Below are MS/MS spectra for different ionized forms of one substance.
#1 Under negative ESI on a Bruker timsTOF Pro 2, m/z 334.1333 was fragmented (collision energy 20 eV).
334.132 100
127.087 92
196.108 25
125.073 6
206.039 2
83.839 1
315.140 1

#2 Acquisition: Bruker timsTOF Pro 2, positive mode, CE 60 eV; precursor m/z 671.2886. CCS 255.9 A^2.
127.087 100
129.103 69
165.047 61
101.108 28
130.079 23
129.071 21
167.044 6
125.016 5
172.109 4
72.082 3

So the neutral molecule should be 335.1406 from 334.1333 as [M-H]-; 335.1407 from 671.2886 as [2M+H]+.
Which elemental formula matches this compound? C17H22ClN3O2. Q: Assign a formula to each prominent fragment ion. from the [M-H]- precursor, 196.108 C9H14N3O2-; 127.087 C6H11N2O-; 125.073 C6H9N2O-. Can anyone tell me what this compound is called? 4-ethyl-3-oxo-N-[(1r,3r)-3-(4-chlorophenyl)cyclobutyl]piperazine-1-carboxamide. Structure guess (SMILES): CCN1CCN(C(=O)NC2CC(c3ccc(Cl)cc3)C2)CC1=O.
